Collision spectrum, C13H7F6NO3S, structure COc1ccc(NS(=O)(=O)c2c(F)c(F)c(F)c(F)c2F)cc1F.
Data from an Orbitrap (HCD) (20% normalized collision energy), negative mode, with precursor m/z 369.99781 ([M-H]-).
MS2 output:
ms2 = [(166.99259,60),(271.00680,4),(291.01167,31),(306.03525,16),(334.96738,10,"C12H2F5NO3S-"),(349.99130,8,"C13H5F5NO3S-"),(354.97301,30,"C12H3F6NO3S-"),(369.99655,100,"C13H6F6NO3S-")]
